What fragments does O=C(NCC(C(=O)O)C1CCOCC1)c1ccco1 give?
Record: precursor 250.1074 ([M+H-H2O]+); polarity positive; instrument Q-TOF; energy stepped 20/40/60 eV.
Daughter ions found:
strong (>30%): 95.0132 [C5H3O2+] 95.0496 [C6H7O+] 139.0764 [C8H11O2+]
medium (5-30%): 67.0548 [C5H7+] 77.0390 [C6H5+] 81.0701 [C6H9+] 91.0549 [C7H7+] 95.0860 [C7H11+] 97.0647 [C6H9O+] 112.0405 [C5H6NO2+] 124.0402 [C6H6NO2+]
weak (<5%): 65.0386 [C5H5+] 79.0543 [C6H7+] 83.0483 [C5H7O+] 93.0716 [C7H9+] 111.0804 [C7H11O+] 250.1114 [C13H16NO4+]
